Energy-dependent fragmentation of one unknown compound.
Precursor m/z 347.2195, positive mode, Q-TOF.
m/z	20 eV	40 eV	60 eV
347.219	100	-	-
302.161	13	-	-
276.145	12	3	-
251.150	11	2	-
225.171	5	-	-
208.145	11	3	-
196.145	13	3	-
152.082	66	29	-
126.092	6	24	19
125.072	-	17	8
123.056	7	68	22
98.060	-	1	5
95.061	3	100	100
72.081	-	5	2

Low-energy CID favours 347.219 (C17H27N6O2+), whereas high-energy CID favours 95.061 (C5H7N2+).
What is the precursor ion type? [M+H]+
Fragment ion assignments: 302.161 C15H20N5O2+, 276.145 C13H18N5O2+, 251.150 C12H19N4O2+, 208.145 C11H18N3O+, 196.145 C10H18N3O+, 152.082 C7H10N3O+, 126.092 C7H12NO+, 125.072 C6H9N2O+
Formula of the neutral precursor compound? C17H26N6O2
Identity: N-{[(2S,3S)-4-ethyl-3-(1-methyl-1H-pyrazol-5-yl)morpholin-2-yl]methyl}-2-(5-methyl-1H-imidazol-4-yl)acetamide
Structural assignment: CCN1CCOC(CNC(=O)Cc2nc[nH]c2C)C1c1ccnn1C
